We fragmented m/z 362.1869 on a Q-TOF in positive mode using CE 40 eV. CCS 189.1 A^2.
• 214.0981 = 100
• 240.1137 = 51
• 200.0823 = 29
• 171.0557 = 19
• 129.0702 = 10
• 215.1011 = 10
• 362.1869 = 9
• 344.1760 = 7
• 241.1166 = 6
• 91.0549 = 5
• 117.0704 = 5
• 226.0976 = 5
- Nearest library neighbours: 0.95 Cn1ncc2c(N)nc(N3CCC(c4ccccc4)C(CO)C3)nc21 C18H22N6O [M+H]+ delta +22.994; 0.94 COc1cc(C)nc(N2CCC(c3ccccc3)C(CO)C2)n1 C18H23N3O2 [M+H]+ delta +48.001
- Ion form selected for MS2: [M+H]+
- Formulas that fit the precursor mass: C15H28F4NO2P (+0.7 ppm), C22H23N3O2 (+1.7 ppm), C10H27N5O9 (-3.5 ppm); 58 CHNOPSFCl formulas within 10 ppm
- Which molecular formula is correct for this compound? C22H23N3O2
- Which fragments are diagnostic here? 91.0549 = benzyl/tropylium
- Name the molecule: [(3R,4R)-1-(4-phenoxypyrimidin-2-yl)-4-phenylpiperidin-3-yl]methanol
- Structure, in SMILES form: OCC1CN(c2nccc(Oc3ccccc3)n2)CCC1c1ccccc1
